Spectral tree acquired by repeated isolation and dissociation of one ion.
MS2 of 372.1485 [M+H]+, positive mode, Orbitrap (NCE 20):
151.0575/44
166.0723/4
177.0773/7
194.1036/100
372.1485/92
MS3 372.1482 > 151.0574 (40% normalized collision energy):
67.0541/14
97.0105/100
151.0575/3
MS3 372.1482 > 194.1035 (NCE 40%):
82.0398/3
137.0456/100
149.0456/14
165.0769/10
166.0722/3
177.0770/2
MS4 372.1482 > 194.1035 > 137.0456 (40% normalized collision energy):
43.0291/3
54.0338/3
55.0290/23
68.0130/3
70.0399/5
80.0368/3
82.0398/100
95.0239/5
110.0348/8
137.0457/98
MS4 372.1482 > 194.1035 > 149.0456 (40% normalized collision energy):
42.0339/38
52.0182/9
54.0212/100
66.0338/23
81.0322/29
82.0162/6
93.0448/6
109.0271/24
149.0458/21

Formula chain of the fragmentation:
C18H22N5O2S+ -(C9H11N5O2)-> C9H11S+
C18H22N5O2S+ -(C10H10OS)-> C8H12N5O+ -(C3H7N)-> C5H5N4O+
C18H22N5O2S+ -(C10H10OS)-> C8H12N5O+ -(C2H7N)-> C6H5N4O+
Formula: C18H21N5O2S
Smiles: CCOc1nccn2c(CNC(=O)C3(c4cccs4)CCCC3)nnc12
